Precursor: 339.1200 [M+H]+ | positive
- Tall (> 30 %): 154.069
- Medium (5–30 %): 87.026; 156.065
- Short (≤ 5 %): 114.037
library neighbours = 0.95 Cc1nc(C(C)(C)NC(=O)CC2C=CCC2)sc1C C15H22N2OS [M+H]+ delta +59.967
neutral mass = 338.1123
formula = C16H22N2O2S2
smiles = c1(C)nc(C(C)(C)NS(=O)(=O)CCc2ccccc2)sc1C
instrument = Bruker timsTOF Pro 2
collision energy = 20/40/60 eV combined
ccs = 174.0
